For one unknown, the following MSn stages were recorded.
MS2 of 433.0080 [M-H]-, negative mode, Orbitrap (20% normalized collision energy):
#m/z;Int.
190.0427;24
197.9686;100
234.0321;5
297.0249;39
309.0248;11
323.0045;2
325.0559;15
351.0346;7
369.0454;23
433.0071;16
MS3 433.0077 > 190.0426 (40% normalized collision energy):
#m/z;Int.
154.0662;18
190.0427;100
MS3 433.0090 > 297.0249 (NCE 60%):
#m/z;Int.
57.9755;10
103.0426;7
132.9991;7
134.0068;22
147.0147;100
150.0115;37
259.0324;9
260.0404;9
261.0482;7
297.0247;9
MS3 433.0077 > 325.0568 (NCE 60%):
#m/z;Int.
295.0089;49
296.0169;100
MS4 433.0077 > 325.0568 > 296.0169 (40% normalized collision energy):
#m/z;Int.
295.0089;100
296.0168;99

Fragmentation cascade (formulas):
C19H14ClN2O4S2- -(C8H5NO4S2)-> C11H9ClN-
formula	C19H15ClN2O4S2
smiles	O=C(O)CCCc1cc2cc(Cl)ccc2n1S(=O)(=O)c1ccc2ncsc2c1
name	Lanifibranor
